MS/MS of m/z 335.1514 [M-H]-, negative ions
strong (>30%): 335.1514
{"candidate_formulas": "C19H20N4O2 (+0.2 ppm), C11H22ClFN8O (-0.7 ppm), C16H29FO2S2 (-1.9 ppm), C13H26Cl2N6 (-2.7 ppm), C17H25N2O3P (-4.8 ppm); 23 CHNOPSFCl formulas within 5 ppm", "formula": "C19H20N4O2", "instrument": "Orbitrap ID-X", "collision_energy": "20% (normalized)"}
